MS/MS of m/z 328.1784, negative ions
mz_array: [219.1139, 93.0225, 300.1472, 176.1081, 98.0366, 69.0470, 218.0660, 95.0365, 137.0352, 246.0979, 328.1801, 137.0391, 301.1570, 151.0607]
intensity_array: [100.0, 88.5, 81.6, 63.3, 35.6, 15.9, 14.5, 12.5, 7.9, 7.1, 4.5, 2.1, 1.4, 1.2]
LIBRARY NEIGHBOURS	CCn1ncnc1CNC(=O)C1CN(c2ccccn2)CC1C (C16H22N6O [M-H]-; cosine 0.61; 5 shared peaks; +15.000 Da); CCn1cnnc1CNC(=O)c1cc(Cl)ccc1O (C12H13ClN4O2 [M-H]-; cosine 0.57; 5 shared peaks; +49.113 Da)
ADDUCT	[M-H]-
FORMULA	C17H23N5O2
GROUPS	amide, pyridine
SMILES	CCn1cnnc1CNC(=O)c1ccnc(OC2CCCCC2)c1
NAME	2-(cyclohexyloxy)-N-[(4-ethyl-4H-1,2,4-triazol-3-yl)methyl]pyridine-4-carboxamide
INSTRUMENT	Bruker timsTOF Pro 2
COLLISION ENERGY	40 eV
CCS	191.6
